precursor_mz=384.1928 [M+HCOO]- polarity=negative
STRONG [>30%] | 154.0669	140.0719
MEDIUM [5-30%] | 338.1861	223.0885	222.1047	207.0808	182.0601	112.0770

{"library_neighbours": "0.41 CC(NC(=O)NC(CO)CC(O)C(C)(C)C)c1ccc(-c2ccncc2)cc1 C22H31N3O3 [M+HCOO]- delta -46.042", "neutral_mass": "339.1947", "formula": "C20H25N3O2", "precursor_ion": "C21H26N3O4-", "fragments": "338.1861 C20H24N3O2-, 223.0885 C14H11N2O-, 222.1047 C14H12N3-, 154.0669 C11H8N-, 140.0719 C7H10NO2-, 112.0770 C6H10NO-", "smiles": "O=C(NC(C)c1ccc(-c2ccncc2)cc1)NC1CCCCC1O", "instrument": "Bruker timsTOF Pro 2", "collision_energy": "40 eV", "ccs": "205.6"}
